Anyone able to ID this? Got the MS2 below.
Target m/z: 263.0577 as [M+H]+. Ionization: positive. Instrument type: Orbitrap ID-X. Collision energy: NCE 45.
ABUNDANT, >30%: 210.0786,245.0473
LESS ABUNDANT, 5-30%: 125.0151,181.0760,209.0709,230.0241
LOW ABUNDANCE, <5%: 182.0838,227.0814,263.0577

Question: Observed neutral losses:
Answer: H2O (water) to 245.0473
Question: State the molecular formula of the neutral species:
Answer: C13H11ClN2O2
Question: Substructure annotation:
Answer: carboxylic acid; aniline nitrogen; benzene ring; pyridine; aryl chloride
Question: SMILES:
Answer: Cc1c(Cl)cccc1Nc1ncccc1C(=O)O
Question: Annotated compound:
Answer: Clonixin
